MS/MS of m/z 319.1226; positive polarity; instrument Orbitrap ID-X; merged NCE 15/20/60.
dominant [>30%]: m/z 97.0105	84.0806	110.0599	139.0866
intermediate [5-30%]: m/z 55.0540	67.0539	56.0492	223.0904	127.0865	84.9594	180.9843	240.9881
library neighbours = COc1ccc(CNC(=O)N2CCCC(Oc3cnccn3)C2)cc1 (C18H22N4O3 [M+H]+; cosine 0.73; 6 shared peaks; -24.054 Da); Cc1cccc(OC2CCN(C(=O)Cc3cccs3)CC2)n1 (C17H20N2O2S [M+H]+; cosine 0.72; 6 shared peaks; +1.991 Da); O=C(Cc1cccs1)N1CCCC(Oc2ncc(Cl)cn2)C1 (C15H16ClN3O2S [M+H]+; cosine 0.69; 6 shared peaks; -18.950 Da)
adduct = [M+H]+
formula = C15H18N4O2S
diagnostic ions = 84.0806 = tetrahydropyridinium (piperidine type)
smiles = O=C(NCc1cccs1)N1CCC(Oc2cnccn2)CC1
